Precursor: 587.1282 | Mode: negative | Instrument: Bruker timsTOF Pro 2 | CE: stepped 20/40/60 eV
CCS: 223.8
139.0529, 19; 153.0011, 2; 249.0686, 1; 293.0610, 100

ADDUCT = [2M-H]-
FORMULA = C13H14N2O4S
GROUPS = carboxylic acid, amide, thiophene
SMILES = s1cccc1C(CC(=O)O)NC(=O)c1c(C)noc1C
